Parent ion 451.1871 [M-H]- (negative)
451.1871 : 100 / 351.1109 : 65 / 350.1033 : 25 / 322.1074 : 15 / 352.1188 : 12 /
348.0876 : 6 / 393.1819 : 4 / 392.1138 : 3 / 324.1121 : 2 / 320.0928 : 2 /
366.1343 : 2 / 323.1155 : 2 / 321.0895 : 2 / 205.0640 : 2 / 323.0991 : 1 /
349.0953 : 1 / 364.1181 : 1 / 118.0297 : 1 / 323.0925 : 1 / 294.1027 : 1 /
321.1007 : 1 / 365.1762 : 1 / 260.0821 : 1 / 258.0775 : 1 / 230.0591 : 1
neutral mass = 452.1961
candidate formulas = C15H34F2N4O5S2 (+1.1 ppm), C21H25ClN10 (-1.9 ppm), C16H27F3N8O2S (+3.1 ppm), C26H24N6O2 (-3.8 ppm); 101 CHNOPSFCl formulas within 5 ppm
formula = C26H24N6O2
smiles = CC(C)NC(=O)COc1cccc(-c2nc(Nc3ccc4[nH]ncc4c3)c3ccccc3n2)c1
instrument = Orbitrap ID-X, MSn scans merged into one pseudo-MS2
collision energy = NCE 20/40/45/60 merged
